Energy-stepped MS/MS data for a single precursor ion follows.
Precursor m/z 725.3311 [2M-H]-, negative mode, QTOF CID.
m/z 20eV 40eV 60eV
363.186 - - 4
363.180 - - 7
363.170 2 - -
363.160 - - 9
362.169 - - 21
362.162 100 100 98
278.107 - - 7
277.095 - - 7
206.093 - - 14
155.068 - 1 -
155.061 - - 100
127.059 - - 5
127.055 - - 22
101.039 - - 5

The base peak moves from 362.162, C20H20N5O2-, at the lowest energy to 155.061, C10H7N2-, at the highest.
Assigned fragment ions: 362.162 C20H20N5O2-, 206.093 C10H12N3O2-, 155.061 C10H7N2-. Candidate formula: C20H21N5O2. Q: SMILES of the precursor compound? N(C(=O)c1cnnc(-c2ccccc2)c1)c1cnn(C2CCOCC2)c1C.
